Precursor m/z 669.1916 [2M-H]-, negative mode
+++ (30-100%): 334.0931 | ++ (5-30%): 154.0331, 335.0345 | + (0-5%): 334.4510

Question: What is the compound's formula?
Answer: C17H18FNO3S
Question: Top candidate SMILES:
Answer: C(CNC(=O)c1cc(C)sc1C)(Cc1cccc(F)c1)C(=O)O
Question: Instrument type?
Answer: Bruker timsTOF Pro 2
Question: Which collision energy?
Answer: 20/40/60 eV combined
Question: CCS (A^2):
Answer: 249.2
